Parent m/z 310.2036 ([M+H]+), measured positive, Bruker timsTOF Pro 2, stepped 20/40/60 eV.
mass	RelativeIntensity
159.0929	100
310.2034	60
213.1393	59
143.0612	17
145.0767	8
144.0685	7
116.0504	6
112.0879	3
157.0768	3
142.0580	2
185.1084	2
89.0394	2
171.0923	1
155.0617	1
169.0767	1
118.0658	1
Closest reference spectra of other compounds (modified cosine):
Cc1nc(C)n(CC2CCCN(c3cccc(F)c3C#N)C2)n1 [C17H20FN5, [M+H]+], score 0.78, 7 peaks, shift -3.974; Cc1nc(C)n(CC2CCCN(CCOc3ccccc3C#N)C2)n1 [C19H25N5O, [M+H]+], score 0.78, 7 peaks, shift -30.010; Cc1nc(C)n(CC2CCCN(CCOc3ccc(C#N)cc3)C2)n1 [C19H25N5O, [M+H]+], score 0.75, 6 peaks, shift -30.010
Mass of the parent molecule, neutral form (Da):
309.1953
Suggest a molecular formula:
C18H23N5
Assign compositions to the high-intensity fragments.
213.1393 C14H17N2+, 159.0929 C10H11N2+, 145.0767 C9H9N2+, 144.0685 C9H8N2+, 143.0612 C9H7N2+, 116.0504 C8H6N+, 112.0879 C5H10N3+
Enter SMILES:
Cc1nc(C)n(CC2CCCN(c3ccc(C#N)cc3C)C2)n1
